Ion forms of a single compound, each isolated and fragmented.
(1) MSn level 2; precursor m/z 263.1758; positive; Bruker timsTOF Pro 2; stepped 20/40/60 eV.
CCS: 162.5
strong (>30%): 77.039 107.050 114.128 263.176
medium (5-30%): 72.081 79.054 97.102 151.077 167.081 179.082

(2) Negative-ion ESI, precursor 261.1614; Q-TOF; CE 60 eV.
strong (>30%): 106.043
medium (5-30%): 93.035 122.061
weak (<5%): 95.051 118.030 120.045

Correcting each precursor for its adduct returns 262.1685 from 263.1758 as [M+H]+, 262.1687 from 261.1614 as [M-H]-.
formula	C15H22N2O2
fragments	from the [M+H]+ precursor, 167.081 C8H11N2O2+, 114.128 C7H16N+, 107.050 C7H7O+, 77.039 C6H5+, 72.081 C4H10N+
smiles	CC(C)C1(CNC(=O)NCc2cccc(O)c2)CC1
